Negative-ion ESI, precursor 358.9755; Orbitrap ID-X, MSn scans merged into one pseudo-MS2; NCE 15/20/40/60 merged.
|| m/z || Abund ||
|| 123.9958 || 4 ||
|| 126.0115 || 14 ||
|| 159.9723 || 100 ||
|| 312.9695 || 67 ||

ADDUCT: [M+HCOO]-
FORMULA: C13H9Cl3N2O
GROUPS: urea, benzene ring, aryl chloride
NAME: Triclocarban
SMILES: O=C(Nc1ccc(Cl)cc1)Nc1ccc(Cl)c(Cl)c1
